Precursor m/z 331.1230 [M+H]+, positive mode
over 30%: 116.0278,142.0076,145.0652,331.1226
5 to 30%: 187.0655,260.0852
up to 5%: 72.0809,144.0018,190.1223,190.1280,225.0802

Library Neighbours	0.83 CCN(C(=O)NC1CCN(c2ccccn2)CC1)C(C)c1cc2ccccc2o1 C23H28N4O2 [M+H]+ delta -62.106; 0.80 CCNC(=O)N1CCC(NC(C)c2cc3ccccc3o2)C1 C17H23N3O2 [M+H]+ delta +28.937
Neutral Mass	330.1150
Candidate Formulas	C17H24Cl2O2 (+1.2 ppm), C10H17F3N4O5 (+1.9 ppm), C16H18N4O2S (+2.0 ppm), C9H18F3N6O2P (-7.2 ppm); 67 CHNOPSFCl formulas within 10 ppm
Formula	C16H18N4O2S
Fragments	187.0655 C6H11N4OS+; 145.0652 C10H9O+; 142.0076 C4H4N3OS+; 116.0278 C3H6N3S+; 72.0809 C4H10N+
Name	3-[1-(1-benzofuran-2-yl)ethyl]-3-ethyl-1-(5-methyl-1,3,4-thiadiazol-2-yl)urea
Smiles	CC(c1cc2ccccc2o1)N(CC)C(=O)Nc1nnc(C)s1
Instrument	Bruker timsTOF Pro 2
Collision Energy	20 eV
Ccs	179.0
